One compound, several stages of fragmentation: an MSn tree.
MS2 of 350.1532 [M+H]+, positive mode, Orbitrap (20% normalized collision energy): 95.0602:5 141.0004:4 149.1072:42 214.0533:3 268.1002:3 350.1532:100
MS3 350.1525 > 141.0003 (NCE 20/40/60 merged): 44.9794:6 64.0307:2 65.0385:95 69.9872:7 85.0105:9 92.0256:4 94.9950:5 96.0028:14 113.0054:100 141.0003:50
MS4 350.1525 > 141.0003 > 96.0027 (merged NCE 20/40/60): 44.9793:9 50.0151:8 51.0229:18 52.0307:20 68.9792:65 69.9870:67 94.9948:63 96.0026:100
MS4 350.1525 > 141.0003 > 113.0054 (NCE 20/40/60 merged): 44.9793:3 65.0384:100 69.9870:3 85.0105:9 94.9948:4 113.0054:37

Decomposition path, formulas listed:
C17H24N3O3S+ -(C11H19N3O)-> C6H5O2S+ -(CHO2)-> C5H4S+
C17H24N3O3S+ -(C11H19N3O)-> C6H5O2S+ -(CO)-> C5H5OS+
{"formula": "C17H23N3O3S", "smiles": "O=S(=O)(c1ccccc1OCC)N1CCCC(c2cnn(C)c2)C1"}
